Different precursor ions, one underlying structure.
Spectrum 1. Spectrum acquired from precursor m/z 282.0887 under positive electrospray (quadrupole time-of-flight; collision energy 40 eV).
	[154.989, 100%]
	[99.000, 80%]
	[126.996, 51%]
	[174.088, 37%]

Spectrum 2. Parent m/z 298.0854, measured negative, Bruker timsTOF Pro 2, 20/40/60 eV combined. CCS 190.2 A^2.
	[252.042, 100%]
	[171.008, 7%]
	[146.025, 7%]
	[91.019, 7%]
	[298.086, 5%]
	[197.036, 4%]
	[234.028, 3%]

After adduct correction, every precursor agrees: 299.0920 from 282.0887 as [M+H-H2O]+, 299.0927 from 298.0854 as [M-H]-.
Which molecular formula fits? C14H18ClNO4. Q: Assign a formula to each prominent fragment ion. from the [M+H-H2O]+ precursor, 154.989 C7H4ClO2+, 126.996 C6H4ClO+, 99.000 C5H4Cl+. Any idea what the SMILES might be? CCOC1CC(O)(CNC(=O)c2ccc(Cl)c(O)c2)C1. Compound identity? 4-chloro-N-[(3-ethoxy-1-hydroxycyclobutyl)methyl]-3-hydroxybenzamide.
